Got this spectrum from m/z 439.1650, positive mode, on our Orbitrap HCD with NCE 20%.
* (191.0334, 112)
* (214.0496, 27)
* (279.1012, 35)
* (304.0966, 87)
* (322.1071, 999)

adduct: [M+H]+
formula: C27H22N2O4
fragments: 322.1071 C19H16NO4+, 304.0966 C19H14NO3+
smiles: COc1ccc(C(CNC(=O)c2cc3ccccc3oc2=O)c2c[nH]c3ccccc23)cc1
